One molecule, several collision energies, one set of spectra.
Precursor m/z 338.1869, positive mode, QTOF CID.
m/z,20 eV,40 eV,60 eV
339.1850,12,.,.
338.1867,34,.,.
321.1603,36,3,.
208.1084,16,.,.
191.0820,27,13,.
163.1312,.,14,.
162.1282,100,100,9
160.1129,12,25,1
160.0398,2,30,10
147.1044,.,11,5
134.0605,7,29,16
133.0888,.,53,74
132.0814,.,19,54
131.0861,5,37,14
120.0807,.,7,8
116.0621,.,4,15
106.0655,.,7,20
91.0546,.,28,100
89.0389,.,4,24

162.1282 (C11H16N+) dominates at low energy and 91.0546 (C7H7+) at high energy.
How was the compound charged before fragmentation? [M+H]+
Q: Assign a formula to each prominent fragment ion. 321.1603 C20H21N2O2+, 208.1084 C10H14N3O2+, 191.0820 C10H11N2O2+, 162.1282 C11H16N+, 160.1129 C11H14N+, 160.0398 C9H6NO2+, 147.1044 C10H13N+, 134.0605 C8H8NO+
Elemental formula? C20H23N3O2
What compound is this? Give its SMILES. CN(CC1(c2ccccc2)CC1)C(=O)NCc1cccc(C(N)=O)c1
